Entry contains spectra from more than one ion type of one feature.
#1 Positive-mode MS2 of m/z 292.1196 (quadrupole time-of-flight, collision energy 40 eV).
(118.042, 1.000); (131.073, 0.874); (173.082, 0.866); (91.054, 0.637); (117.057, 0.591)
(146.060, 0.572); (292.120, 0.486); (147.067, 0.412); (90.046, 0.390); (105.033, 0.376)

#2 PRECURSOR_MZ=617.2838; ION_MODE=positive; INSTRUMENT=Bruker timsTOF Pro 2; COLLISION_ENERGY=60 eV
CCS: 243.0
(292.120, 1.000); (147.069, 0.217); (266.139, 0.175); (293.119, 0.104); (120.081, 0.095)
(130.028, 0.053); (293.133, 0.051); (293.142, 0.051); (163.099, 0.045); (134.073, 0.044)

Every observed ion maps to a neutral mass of 308.1389 from 292.1196 as [M+H-NH3]+; 308.1383 from 617.2838 as [2M+H]+.
{"formula": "C16H16N6O", "fragments": "from the [M+H-NH3]+ precursor, 173.082 C9H9N4+, 146.060 C9H8NO+, 131.073 C9H9N+, 118.042 C6H4N3+, 117.057 C8H7N+", "smiles": "c1(C(N)=O)ccc(N2CCN(c3nccnc3C#N)CC2)cc1"}
